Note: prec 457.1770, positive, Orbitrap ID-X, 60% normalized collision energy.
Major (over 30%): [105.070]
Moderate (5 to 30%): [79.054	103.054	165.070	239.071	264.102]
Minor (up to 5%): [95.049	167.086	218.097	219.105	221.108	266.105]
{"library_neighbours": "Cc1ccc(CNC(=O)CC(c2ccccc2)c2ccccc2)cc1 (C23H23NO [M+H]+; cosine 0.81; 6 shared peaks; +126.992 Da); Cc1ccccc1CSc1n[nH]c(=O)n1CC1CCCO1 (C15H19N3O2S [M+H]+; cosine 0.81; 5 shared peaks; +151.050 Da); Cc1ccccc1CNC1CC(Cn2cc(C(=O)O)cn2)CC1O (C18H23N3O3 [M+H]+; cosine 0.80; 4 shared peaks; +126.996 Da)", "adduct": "[M+H]+", "formula": "C27H24N2O5", "fragments": "264.102 C17H14NO2+; 165.070 C13H9+; 105.070 C8H9+", "class": "Biphenyls and derivatives", "groups": "carboxylic acid, carbamate, benzene ring", "smiles": "Cc1noc(-c2ccc(-c3ccc(CC(=O)O)cc3)cc2)c1NC(=O)OC(C)c1ccccc1"}
